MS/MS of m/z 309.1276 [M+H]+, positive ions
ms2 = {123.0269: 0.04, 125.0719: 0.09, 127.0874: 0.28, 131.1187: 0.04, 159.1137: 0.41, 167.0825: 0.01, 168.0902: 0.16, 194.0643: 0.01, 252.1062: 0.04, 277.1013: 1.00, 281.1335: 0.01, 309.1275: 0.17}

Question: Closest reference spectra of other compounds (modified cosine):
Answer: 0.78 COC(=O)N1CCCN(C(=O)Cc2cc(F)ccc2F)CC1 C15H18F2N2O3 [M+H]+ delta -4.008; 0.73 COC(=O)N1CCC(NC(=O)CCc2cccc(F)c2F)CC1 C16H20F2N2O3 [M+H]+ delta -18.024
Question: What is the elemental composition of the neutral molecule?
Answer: C15H20N2O3S
Question: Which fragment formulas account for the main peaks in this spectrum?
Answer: 277.1013 C14H17N2O2S+; 168.0902 C8H12N2O2+; 159.1137 C7H15N2O2+; 127.0874 C6H11N2O+; 125.0719 C6H9N2O+
Question: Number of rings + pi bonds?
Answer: 7
Question: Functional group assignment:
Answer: amide, lactam, methoxy, thioether, benzene ring, piperazine
Question: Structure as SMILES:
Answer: COCCN1CCN(C(=O)CSc2ccccc2)CC1=O
Question: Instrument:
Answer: Bruker timsTOF Pro 2
Question: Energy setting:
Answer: 20 eV
Question: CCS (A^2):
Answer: 168.1
